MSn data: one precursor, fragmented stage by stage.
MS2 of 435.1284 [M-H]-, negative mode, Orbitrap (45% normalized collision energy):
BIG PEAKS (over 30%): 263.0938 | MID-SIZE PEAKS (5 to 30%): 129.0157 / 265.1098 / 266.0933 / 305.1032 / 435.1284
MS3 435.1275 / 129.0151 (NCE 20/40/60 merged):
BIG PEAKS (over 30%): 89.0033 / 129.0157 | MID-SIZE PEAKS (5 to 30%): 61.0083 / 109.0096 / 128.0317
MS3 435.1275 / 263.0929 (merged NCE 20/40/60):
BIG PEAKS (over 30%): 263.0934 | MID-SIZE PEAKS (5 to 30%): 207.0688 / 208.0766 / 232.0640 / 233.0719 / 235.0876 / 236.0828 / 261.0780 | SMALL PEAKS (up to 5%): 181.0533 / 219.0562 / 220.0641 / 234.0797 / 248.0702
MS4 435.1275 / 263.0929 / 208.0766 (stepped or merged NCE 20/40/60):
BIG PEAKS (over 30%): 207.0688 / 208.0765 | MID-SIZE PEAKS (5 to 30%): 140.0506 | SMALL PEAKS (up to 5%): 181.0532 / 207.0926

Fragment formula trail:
C23H17F2N4O3-, minus C8H6F2O2 gives C15H11N4O-
formula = C23H18F2N4O3
smiles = C1Cc2c(nc3cc(-c4ccccc4)[nH]n3c2=O)CN1C(=O)COc1ccc(F)c(F)c1
